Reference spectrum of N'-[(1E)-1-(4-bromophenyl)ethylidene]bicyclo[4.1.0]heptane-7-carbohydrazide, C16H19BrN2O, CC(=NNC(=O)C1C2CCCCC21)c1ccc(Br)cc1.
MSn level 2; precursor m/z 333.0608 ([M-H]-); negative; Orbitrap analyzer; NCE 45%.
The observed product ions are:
m/z 78.918 | 100 Br-; 138.091 | 5 C8H12NO-; 210.987 | 8 C8H8BrN2-; 315.049 | 17 C16H16BrN2-; 333.059 | 7 C16H18BrN2O-.
